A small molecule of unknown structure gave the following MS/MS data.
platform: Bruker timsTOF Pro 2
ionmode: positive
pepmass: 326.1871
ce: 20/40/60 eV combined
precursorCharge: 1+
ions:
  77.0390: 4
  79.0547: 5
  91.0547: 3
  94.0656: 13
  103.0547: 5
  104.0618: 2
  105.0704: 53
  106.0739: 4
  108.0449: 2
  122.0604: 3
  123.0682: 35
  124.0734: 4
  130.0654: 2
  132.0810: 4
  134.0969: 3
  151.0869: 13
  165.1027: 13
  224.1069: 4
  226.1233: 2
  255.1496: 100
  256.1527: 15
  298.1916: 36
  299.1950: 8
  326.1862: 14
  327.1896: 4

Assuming [M+H]+, what neutral mass results? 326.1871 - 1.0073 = 325.1798 Da.
10 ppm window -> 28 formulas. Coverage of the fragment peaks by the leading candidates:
C16H24FN3O3 -1.1 ppm, 60%
C19H23N3O2 +2.4 ppm, 91%
C14H24ClN7 +5.1 ppm, 78%
C12H20FN9O +7.2 ppm, 90%
Tie-break: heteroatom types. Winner C19H23N3O2 (+2.4 ppm, RDBE 10); runner-up C12H20FN9O needs more element kinds.
Annotated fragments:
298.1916 C18H24N3O+, loss of carbon monoxide (CO)
255.1496 C16H19N2O+, loss of C3H5NO
165.1027 C9H13N2O+, loss of C10H11NO
151.0869 C8H11N2O+, loss of C11H13NO
123.0682 C7H9NO+, loss of C12H15N2O
105.0704 C8H9+, loss of C11H15N3O2
103.0547 C8H7+, loss of C11H17N3O2
94.0656 C6H8N+, loss of C13H16N2O2
79.0547 C6H7+, loss of C13H17N3O2
The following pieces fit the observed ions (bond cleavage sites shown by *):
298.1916 *NCCCN(Cc1ccn(C)c(=O)c1)C(*)Cc1ccccc1
255.1496 *CN(Cc1ccn(C)c(=O)c1)C(*)Cc1ccccc1
165.1027 *CCN(*)Cc1ccn(C)c(=O)c1
151.0869 *CN(*)Cc1ccn(C)c(=O)c1
Verdict: 3-benzyl-4-[(1-methyl-2-oxo-1,2-dihydropyridin-4-yl)methyl]-1,4-diazepan-2-one, formula C19H23N3O2, SMILES Cn1ccc(CN2CCCNC(=O)C2Cc2ccccc2)cc1=O.
